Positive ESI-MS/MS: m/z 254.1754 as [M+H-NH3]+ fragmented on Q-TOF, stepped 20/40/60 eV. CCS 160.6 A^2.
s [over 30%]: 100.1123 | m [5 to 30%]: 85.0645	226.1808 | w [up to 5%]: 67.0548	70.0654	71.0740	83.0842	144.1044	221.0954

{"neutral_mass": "270.1943", "precursor_ion": "C14H24NO3+", "fragments": "226.1808 C13H24NO2+; 100.1123 C6H14N+; 85.0645 C5H9O+; 70.0654 C4H8N+", "neutral_losses": "CO (carbon monoxide) to 226.1808", "formula": "C14H26N2O3", "rdbe": "3", "groups": "amide", "smiles": "CCC(NC(=O)CC1CCCCO1)(C(N)=O)C(C)C", "name": "2-ethyl-3-methyl-2-[2-(oxan-2-yl)acetamido]butanamide"}
